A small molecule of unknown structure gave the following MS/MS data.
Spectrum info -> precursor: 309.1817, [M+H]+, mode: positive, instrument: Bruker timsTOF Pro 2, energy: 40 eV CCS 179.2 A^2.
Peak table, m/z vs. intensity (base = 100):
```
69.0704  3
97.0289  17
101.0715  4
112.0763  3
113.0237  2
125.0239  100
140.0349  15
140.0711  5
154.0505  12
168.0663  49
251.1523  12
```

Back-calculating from [M+H]+, 309.1817 - 1.0073 yields a neutral mass of 308.1744 Da.
Note: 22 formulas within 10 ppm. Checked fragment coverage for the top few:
C9H24N8O2S +0.4 ppm, 47%
C16H24N2O4 +2.6 ppm, 100%
C14H26F2N2OS +3.4 ppm, 90%
C11H25ClN6O2 +5.4 ppm, 90%
Fragments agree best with C16H24N2O4, which has 6 rings plus double bonds and a +2.6 ppm error.
Which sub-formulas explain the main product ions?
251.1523 C14H21NO3+, loss of C2H4NO
168.0663 C8H10NO3+, loss of C8H15NO
154.0505 C7H8NO3+, loss of C9H17NO
140.0711 C7H10NO2+, loss of C9H15NO2
140.0349 C6H6NO3+, loss of C10H19NO
125.0239 C6H5O3+, loss of C10H20N2O
97.0289 C5H5O2+, loss of C11H20N2O2
Give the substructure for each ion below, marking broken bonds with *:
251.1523 *N(CCC1CCCCC1)Cc1cc(=O)c(O)co1
140.0349 *N(*)Cc1cc(=O)c(O)co1
125.0239 *Cc1cc(=O)c(O)co1
97.0289 *c1cc(=O)c(*)co1
Hence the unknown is NC(=O)CN(CCC1CCCCC1)Cc1cc(=O)c(O)co1, corresponding to C16H24N2O4.
